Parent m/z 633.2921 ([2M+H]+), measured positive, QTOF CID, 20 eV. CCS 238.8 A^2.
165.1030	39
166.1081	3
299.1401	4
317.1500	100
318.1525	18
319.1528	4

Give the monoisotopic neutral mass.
316.1423
What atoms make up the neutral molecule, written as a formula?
C17H20N2O4
PRECURSOR_FORMULA:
C34H41N4O8+
Assign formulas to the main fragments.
317.1500 C17H21N2O4+; 299.1401 C17H19N2O3+; 165.1030 C9H13N2O+
Write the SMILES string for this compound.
CC(=O)Nc1cc(NC(=O)C2CC=CCC2C(=O)O)ccc1C
